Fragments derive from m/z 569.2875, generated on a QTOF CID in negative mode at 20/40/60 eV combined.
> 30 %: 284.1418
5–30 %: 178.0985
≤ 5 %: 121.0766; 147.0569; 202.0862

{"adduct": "[2M-H]-", "neutral_mass": "285.1477", "formula": "C16H19N3O2", "precursor_ion": "C32H37N6O4-", "fragments": "284.1418 C16H18N3O2-; 178.0985 C9H12N3O-", "groups": "amide; phenol; benzene ring; imidazole", "smiles": "CN(Cc1cccc(O)c1)C(=O)C1CCc2cncn2C1"}
